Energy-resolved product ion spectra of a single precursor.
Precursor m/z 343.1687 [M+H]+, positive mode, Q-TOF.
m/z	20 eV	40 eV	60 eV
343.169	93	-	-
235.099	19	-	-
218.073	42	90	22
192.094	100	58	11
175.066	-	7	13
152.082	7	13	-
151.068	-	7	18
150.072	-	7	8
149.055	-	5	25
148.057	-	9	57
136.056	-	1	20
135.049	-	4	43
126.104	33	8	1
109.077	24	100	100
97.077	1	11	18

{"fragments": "235.099 C11H12FN4O+; 218.073 C11H9FN3O+; 192.094 C10H11FN3+; 152.082 C7H10N3O+; 126.104 C6H12N3+; 97.077 C5H9N2+", "formula": "C17H19FN6O", "smiles": "Cc1cc(NC(=O)NCCc2ccnn2C)nn1-c1cccc(F)c1"}
